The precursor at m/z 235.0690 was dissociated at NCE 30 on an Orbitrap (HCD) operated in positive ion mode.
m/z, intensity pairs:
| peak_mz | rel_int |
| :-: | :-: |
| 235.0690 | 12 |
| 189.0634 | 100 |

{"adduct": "[M+H]+", "formula": "C9H9F3N2O2", "fragments": "189.0634 C8H8F3N2+", "smiles": "O=C(O)Cn1nc(C(F)(F)F)c2c1CCC2"}
